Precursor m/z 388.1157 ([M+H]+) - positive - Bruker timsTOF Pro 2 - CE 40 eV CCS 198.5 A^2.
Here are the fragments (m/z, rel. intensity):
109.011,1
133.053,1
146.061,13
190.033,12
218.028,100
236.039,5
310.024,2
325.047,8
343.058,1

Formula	C19H21N3O2S2
Rdbe	11
Groups	amide, methoxy, tertiary amine, benzene ring, thiophene, thiazole
Smiles	O=C(NCC(c1ccsc1)N(C)C)c1csc(-c2ccc(OC)cc2)n1
